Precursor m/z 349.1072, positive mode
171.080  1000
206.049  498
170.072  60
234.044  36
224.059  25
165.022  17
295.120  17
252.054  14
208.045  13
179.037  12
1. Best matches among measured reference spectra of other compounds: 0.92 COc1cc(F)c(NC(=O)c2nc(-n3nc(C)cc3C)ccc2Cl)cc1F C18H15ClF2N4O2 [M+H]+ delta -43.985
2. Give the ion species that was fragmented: [M+H]+
3. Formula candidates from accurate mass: C16H17ClN4O3 (+2.9 ppm), C19H21FOS2 (-5.3 ppm), C13H27Cl2O4P (-7.1 ppm); 109 CHNOPSFCl formulas within 10 ppm
4. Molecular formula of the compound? C16H17ClN4O3
5. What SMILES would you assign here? c1(Cl)ccc(-n2nc(C)cc2C)nc1C(=O)N1CCC(C(=O)O)C1
6. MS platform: Bruker timsTOF Pro 2
7. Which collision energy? 40 eV
